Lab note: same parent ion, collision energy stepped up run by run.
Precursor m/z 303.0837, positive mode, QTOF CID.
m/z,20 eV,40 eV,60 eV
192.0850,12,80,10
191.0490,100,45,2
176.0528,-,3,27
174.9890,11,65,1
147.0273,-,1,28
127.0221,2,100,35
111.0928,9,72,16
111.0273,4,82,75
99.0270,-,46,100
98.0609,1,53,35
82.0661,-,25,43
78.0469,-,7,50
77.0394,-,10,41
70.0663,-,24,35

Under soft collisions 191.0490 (C6H11N2O3S+) leads; under hard collisions 99.0270 (C5H7S+) leads.
Q: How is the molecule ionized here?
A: [M+H]+
Q: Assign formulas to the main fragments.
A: 191.0490 C6H11N2O3S+; 174.9890 C6H7O2S2+; 111.0928 C6H11N2+; 111.0273 C6H7S+; 99.0270 C5H7S+; 98.0609 C5H8NO+; 82.0661 C5H8N+; 70.0663 C4H8N+
Q: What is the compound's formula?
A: C12H18N2O3S2
Q: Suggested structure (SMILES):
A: CNC(=O)C1CCN(S(=O)(=O)c2sc(C)cc2C)C1
